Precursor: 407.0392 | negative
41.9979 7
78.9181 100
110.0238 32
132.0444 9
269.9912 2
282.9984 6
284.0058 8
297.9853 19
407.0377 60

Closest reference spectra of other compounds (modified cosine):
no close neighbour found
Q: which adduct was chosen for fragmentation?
[M-H]-
Q: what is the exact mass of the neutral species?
408.0473
Which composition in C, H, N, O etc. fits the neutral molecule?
C21H17BrN2O2
Assigned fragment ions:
284.0058 C15H11BrN-, 282.9984 C15H10BrN-, 110.0238 C5H4NO2-, 78.9181 Br-, 41.9979 CNO-
Any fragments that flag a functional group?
78.9181 = bromide; 41.9979 = cyanate
Predicted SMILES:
O=C(NCC(c1ccc(Br)cc1)c1c[nH]c2ccccc12)c1ccco1
Instrument:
Orbitrap ID-X
Which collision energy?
20% (normalized)
